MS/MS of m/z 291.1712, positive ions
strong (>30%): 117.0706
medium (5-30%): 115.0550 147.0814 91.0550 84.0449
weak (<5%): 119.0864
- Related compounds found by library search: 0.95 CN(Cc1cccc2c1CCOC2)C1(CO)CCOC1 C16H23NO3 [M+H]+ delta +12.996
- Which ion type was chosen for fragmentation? [M+H]+
- State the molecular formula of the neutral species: C16H22N2O3
- Functional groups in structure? amide; tertiary amine; benzene ring; morpholine
- Name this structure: 2-{4-[(3,4-dihydro-1H-2-benzopyran-5-yl)methyl]morpholin-2-yl}acetamide
- Predicted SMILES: NC(=O)CC1CN(Cc2cccc3c2CCOC3)CCO1
- Instrument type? Bruker timsTOF Pro 2
- Collision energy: 40 eV
- CCS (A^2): 169.8
